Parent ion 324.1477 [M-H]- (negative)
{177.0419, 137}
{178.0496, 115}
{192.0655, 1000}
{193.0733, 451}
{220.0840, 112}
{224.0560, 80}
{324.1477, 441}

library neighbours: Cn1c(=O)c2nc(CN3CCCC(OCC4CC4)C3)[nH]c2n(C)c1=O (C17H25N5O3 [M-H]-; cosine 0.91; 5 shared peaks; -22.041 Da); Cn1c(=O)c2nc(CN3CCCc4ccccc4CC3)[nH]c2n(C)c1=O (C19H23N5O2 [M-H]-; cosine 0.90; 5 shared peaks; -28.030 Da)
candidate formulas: C15H24N3O3P (-1.7 ppm), C17H19N5O2 (+3.4 ppm), C11H21F2N5O4 (-3.6 ppm), C9H20F5N5O2 (+3.9 ppm); 14 CHNOPSFCl formulas within 5 ppm
formula: C17H19N5O2
smiles: Cn1c(=O)c2[nH]c(CN3CCc4ccccc4C3)nc2n(C)c1=O
name: 8-(3,4-dihydroisoquinolin-2(1H)-ylmethyl)-1,3-dimethyl-3,9-dihydro-1H-purine-2,6-dione
instrument: Orbitrap ID-X
collision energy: NCE 45%
